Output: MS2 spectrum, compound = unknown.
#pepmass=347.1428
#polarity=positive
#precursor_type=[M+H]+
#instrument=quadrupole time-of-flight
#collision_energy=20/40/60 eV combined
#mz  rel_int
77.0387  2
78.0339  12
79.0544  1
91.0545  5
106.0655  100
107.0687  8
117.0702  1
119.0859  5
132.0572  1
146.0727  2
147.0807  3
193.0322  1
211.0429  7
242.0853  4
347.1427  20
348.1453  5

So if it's [M+H]+, the molecule itself is 347.1428 - 1.0073 = 346.1355 Da.
Formula: C18H22N2O3S, +1.2 ppm, RDBE 9 (one of 78 candidates at 10 ppm).
Peak-by-peak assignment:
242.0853 C11H16NO3S+, loss of C7H7N
211.0429 C10H11O3S+, loss of C8H12N2
119.0859 C9H11+, loss of C9H12N2O3S
106.0655 C7H8N+, loss of C11H15NO3S
91.0545 C7H7+, loss of C11H16N2O3S; benzyl/tropylium
78.0339 C5H4N+, loss of C13H19NO3S
These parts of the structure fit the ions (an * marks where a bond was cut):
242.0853 *N(C)S(=O)(=O)c1cccc2c1OC(C)(C)C2
211.0429 *S(=O)(=O)c1cccc2c1OC(C)(C)C2
106.0655 *C(C)c1ccccn1
78.0339 *c1ccccn1
What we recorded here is N,2,2-trimethyl-N-[1-(pyridin-2-yl)ethyl]-2,3-dihydro-1-benzofuran-7-sulfonamide, with formula C18H22N2O3S and SMILES CC(c1ccccn1)N(C)S(=O)(=O)c1cccc2c1OC(C)(C)C2.
Stereo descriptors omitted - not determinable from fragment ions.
